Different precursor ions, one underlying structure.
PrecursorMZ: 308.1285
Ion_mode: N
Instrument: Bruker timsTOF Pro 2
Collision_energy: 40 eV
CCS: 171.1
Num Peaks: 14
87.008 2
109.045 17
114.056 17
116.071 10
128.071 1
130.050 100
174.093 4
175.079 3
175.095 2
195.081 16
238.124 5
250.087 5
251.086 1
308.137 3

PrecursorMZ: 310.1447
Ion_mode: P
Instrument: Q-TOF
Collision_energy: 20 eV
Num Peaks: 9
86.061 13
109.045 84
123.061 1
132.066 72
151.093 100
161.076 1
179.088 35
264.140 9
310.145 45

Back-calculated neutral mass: 309.1358 from 308.1285 as [M-H]-, 309.1374 from 310.1447 as [M+H]+.
- Empirical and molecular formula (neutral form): C16H20FNO4
- Identify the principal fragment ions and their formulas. from the [M+H]+ precursor, 179.088 C11H12FO+; 151.093 C10H12F+; 132.066 C5H10NO3+; 109.045 C7H6F+; 86.061 C4H8NO+
- Can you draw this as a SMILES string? CC(CCc1ccccc1F)C(=O)N1CCOC(C(=O)O)C1
- What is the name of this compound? 4-[4-(2-fluorophenyl)-2-methylbutanoyl]morpholine-2-carboxylic acid
